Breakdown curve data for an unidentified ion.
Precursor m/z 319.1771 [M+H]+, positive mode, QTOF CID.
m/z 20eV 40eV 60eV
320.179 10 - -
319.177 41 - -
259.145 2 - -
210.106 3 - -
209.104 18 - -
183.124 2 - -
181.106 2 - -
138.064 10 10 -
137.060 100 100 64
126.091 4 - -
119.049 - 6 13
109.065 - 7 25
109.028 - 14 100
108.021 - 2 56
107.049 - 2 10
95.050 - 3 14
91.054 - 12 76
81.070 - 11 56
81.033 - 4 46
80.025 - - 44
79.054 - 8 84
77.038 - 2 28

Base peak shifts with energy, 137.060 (C8H9O2+) first, then 109.028 (C6H5O2+) at the top of the ramp.
Question: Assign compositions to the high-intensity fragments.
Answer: 209.104 C9H13N4O2+, 137.060 C8H9O2+, 119.049 C8H7O+, 109.065 C7H9O+, 109.028 C6H5O2+, 107.049 C7H7O+, 95.050 C6H7O+, 91.054 C7H7+
Question: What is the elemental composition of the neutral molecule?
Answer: C16H22N4O3
Question: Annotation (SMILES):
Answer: CCCc1occc1C(=O)N1CC(OC)C(c2cn(C)nn2)C1
Question: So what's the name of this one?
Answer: 4-[(3S,4S)-4-methoxy-1-(2-propylfuran-3-carbonyl)pyrrolidin-3-yl]-1-methyl-1H-1,2,3-triazole
